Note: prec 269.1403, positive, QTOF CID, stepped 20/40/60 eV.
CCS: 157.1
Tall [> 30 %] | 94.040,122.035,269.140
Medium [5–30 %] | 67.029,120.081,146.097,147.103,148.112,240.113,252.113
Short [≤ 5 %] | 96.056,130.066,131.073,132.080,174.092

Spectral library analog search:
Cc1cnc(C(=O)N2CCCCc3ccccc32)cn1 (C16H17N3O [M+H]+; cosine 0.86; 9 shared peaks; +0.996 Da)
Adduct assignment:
[M+H]+
Formula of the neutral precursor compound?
C15H16N4O
Assign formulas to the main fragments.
122.035 C5H4N3O+; 120.081 C8H10N+; 94.040 C4H4N3+
Canonical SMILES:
Cc1ccc2c(c1)N(C(=O)c1nccnc1N)CCC2
